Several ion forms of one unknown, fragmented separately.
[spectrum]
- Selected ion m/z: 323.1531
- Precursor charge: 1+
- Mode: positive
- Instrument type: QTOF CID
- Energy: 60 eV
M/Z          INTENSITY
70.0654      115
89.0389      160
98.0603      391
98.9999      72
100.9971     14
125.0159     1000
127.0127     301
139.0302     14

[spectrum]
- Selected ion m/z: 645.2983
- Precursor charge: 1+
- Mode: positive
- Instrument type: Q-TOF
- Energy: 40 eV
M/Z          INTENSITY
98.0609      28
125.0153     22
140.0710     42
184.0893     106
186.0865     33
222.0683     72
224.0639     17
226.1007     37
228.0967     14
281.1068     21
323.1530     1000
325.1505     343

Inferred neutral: 322.1458 from 323.1531 as [M+H]+; 322.1455 from 645.2983 as [2M+H]+
Q: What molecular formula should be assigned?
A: C17H23ClN2O2
Q: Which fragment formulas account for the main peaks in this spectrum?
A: from the [M+H]+ precursor, 125.0159 C7H6Cl+, 98.0603 C5H8NO+, 89.0389 C7H5+, 70.0654 C4H8N+
Q: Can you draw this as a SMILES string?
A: CC(C)N(Cc1cccc(Cl)c1)C(=O)CC1CCCC(=O)N1
